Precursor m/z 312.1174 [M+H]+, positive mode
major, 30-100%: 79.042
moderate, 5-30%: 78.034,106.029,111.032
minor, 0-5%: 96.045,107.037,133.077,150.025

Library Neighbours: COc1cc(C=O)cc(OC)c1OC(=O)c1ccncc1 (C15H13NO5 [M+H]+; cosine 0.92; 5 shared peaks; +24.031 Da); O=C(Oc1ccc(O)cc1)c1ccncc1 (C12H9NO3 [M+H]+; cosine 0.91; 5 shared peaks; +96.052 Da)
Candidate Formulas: C13H20ClF2NO3 (+0.5 ppm), C14H15F6N (-2.4 ppm), C11H16F3N3O4 (+2.7 ppm), C17H17N3OS (+2.9 ppm), C11H19F2N3O3S (-4.5 ppm); 18 CHNOPSFCl formulas within 5 ppm
Formula: C17H17N3OS
Fragments: 106.029 C6H4NO+; 79.042 C5H5N+; 78.034 C5H4N+
Smiles: N#Cc1c(NC(=O)c2ccncc2)sc2c1CCC(CC)C2
Instrument: Orbitrap ID-X
Collision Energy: 60% (normalized)
